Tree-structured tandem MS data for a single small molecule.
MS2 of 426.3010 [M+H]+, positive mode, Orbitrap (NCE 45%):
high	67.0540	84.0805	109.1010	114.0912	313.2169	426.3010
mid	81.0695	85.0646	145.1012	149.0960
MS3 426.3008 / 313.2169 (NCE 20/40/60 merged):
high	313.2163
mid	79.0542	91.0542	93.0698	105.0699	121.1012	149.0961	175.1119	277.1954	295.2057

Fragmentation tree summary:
C27H40NO3+, minus C6H11NO gives C21H29O2+
Formula: C27H39NO3
Smiles: CC1=C2C(=O)C3C(CC=C4CC(O)CCC43C)C2CCC12OC1CC(C)CNC1C2C
Name: Jervine
Main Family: Melanthiaceae
